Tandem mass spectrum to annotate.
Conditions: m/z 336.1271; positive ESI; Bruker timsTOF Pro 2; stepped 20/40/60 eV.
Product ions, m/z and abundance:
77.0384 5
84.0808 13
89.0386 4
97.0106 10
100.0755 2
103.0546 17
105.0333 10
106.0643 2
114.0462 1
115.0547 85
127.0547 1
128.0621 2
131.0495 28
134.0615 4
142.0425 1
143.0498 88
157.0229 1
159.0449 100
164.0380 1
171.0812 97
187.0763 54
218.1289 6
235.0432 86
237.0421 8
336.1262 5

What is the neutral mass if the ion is [M+H]+? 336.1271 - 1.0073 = 335.1198 Da.
Of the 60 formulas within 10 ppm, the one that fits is C17H21NO4S (+2.1 ppm, RDBE 8).
Which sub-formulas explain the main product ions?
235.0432 C12H11O3S+, loss of C5H11NO
171.0812 C12H11O+, loss of C5H11NO3S
143.0498 C10H7O+, loss of C7H15NO3S
115.0547 C9H7+, loss of C8H15NO4S
84.0808 C5H10N+, loss of C12H12O4S
77.0384 C6H5+, loss of C11H17NO4S; phenyl
Compound: 4-ethoxy-N-[(oxolan-2-yl)methyl]naphthalene-1-sulfonamide. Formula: C17H21NO4S. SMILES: C1COC(CNS(=O)(=O)c2ccc(OCC)c3ccccc23)C1.
